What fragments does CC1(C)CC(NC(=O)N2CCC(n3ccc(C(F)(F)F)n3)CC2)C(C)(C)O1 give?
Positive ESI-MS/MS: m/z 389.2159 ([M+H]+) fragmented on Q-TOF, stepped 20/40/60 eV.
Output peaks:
n,peak_mz,rel_int (%),ion
1,84.0813,2.8,C5H10N+
2,109.1018,11.5,C8H13+
3,110.0608,4.2,
4,117.0267,3.1,
5,137.0330,9.7,C4H4F3N2+
6,152.1079,6.0,
7,203.0798,2.6,C9H10F3N2+
8,220.1064,7.0,C9H13F3N3+
9,246.0858,50.8,C10H11F3N3O+
10,263.1122,9.1,C10H14F3N4O+
11,315.1438,11.6,C14H18F3N4O+
12,333.1538,2.4,C14H20F3N4O2+
13,371.2055,12.5,C18H26F3N4O+
14,389.2162,100.0,C18H28F3N4O2+
CCS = 184.0
